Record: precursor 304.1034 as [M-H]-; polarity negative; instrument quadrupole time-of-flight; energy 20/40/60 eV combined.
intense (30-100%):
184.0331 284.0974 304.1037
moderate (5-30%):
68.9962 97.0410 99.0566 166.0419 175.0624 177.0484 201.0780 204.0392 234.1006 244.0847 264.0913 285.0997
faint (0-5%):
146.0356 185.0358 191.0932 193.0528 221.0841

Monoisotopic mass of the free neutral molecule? 305.1100
What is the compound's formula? C11H14F3N5O2
Characteristic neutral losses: FH (hydrogen fluoride) to 284.0974
Q: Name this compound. 3-oxo-N-[2,2,2-trifluoro-1-(1-methyl-1H-pyrazol-4-yl)ethyl]piperazine-1-carboxamide
Annotated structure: Cn1cc(C(NC(=O)N2CCNC(=O)C2)C(F)(F)F)cn1
